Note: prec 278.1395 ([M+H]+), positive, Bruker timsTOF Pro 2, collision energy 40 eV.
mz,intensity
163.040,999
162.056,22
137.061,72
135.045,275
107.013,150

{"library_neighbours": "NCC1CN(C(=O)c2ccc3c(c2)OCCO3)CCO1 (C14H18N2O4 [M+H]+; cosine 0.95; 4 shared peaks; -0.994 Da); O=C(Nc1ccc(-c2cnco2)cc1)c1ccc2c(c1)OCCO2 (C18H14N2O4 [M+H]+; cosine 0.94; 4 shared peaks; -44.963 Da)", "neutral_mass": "277.1314", "candidate_formulas": "C8H19N7O2S (+0.5 ppm), C15H19NO4 (+2.9 ppm), C8H16FN7O3 (+8.5 ppm), C12H23NO4S (-9.2 ppm), C6H18F3N7S (+9.3 ppm); 16 CHNOPSFCl formulas within 10 ppm", "formula": "C15H19NO4", "fragments": "163.040 C9H7O3+; 135.045 C8H7O2+; 107.013 C6H3O2+", "groups": "amide; methoxy; benzene ring", "smiles": "COCC(NC(=O)c1ccc2c(c1)OCCO2)C1CC1", "name": "N-(1-cyclopropyl-2-methoxyethyl)-2,3-dihydro-1,4-benzodioxine-6-carboxamide"}
